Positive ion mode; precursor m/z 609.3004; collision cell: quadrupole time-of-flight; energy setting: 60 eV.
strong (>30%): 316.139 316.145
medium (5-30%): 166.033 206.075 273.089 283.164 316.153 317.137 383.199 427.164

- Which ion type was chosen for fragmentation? [2M+Na]+
- What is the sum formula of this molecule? C15H23N3OS
- Major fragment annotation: 316.145 C15H23N3NaOS+
